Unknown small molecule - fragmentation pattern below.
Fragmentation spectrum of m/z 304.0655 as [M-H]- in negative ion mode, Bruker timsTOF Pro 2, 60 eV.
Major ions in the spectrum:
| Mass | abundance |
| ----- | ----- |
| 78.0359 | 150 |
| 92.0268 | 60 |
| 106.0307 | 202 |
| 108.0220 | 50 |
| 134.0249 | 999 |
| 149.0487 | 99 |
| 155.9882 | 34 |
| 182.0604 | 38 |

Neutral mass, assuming [M-H]-: 304.0655 + 1.0073 = 305.0728 Da.
Elemental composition C15H15NO4S (+2.0 ppm, RDBE 9), picked from 54 formulas within 10 ppm.
Consistent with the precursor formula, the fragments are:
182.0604 C12H8NO-, loss of C3H6O3S
155.9882 C6H4O3S-, loss of C9H10NO
149.0487 C8H7NO2-, loss of C7H7O2S
134.0249 C7H4NO2-, loss of C8H10O2S
106.0307 C6H4NO-, loss of C9H10O3S
92.0268 C6H4O-, loss of C9H10NO3S
78.0359 C5H4N-, loss of C10H10O4S
Fragmentation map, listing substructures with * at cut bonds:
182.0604 *Nc1ccc(Oc2ccc(*)cc2)cc1
155.9882 *Oc1ccc(S(*)(=O)=O)cc1
149.0487 *Oc1ccc(NC(C)=O)cc1
134.0249 *Oc1ccc(NC(*)=O)cc1
Assigned: N-[4-(4-methanesulfonylphenoxy)phenyl]acetamide / C15H15NO4S / CC(=O)Nc1ccc(Oc2ccc(S(C)(=O)=O)cc2)cc1
